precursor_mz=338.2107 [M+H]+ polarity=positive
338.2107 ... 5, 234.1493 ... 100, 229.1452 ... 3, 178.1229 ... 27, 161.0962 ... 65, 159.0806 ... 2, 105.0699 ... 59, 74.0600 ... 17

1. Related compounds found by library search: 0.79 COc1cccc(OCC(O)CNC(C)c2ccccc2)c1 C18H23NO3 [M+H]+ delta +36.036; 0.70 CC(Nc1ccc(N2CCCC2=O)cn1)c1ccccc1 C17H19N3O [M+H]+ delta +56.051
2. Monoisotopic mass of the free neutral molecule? 337.2042
3. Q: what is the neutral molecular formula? C22H27NO2
4. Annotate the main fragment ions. 234.1493 C14H20NO2+, 178.1229 C11H16NO+, 161.0962 C11H13O+, 105.0699 C8H9+, 74.0600 C3H8NO+
5. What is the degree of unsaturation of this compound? 10
6. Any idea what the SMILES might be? CCC(=O)N(C1CCc2c(cccc2OC)C1)C(C)c1ccccc1
7. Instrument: Orbitrap ID-X
8. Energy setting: NCE 20
